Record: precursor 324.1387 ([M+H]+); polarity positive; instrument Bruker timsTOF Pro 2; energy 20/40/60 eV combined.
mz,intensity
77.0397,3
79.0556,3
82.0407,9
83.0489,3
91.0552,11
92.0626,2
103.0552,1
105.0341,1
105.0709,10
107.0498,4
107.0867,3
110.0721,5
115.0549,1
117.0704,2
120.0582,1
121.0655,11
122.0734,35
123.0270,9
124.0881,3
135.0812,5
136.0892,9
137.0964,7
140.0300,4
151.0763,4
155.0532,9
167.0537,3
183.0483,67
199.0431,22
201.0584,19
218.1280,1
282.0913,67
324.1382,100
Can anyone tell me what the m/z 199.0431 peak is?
C9H11O3S+
Neutral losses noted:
C3H6 (propene) to 282.0913
Which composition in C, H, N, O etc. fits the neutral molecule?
C15H21N3O3S
Substructure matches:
methoxy, aniline nitrogen, sulfonamide, benzene ring, pyrazole
Structure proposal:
COc1ccc(S(=O)(=O)Nc2cnn(C(C)C)c2)c(C)c1C
